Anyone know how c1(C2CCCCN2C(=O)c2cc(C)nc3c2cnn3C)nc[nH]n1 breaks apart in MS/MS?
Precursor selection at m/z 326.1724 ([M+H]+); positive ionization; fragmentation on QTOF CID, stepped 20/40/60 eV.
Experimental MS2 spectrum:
**big peaks (above 30% of base peak)** 146.072 [C8H8N3+] 174.067 [C9H8N3O+] 326.173 [C16H20N7O+]
**mid-size peaks (5-30%)** 105.046 [C6H5N2+] 119.061 [C7H7N2+] 148.088 [C8H10N3+] 257.140 [C14H17N4O+]
**small peaks (below 5%)** 84.082 [C5H10N+] 92.050 [C6H6N+] 136.087 [C7H10N3+] 151.098 [C7H11N4+]
